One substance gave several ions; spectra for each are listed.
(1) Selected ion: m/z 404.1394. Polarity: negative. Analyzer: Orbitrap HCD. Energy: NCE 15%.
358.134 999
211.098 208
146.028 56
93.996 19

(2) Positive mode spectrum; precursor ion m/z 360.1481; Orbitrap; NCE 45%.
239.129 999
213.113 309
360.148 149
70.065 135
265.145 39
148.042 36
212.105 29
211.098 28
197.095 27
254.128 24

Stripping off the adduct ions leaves 359.1412 from 404.1394 as [M+HCOO]-; 359.1408 from 360.1481 as [M+H]+.
{"formula": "C17H21N5O2S", "fragments": "from the [M+H]+ precursor, 265.145 C16H17N4+; 239.129 C14H15N4+; 213.113 C12H13N4+; 148.042 C5H10NO2S+; 70.065 C4H8N+", "smiles": "CS(=O)(=O)NC1CC(Nc2nc(-c3cccnc3)nc3c2CCC3)C1"}
